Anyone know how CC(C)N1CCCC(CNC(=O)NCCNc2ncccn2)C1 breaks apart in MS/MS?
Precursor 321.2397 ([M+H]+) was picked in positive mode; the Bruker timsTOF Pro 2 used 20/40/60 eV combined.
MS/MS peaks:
m/z: 96.0811 Int.: 5 C6H10N+
m/z: 98.0967 Int.: 4 C6H12N+
m/z: 122.0717 Int.: 9 C6H8N3+
m/z: 141.1025 Int.: 18 C7H13N2O+
m/z: 165.0778 Int.: 3 C7H9N4O+
m/z: 183.1502 Int.: 100 C10H19N2O+
m/z: 321.2407 Int.: 13 C16H29N6O+
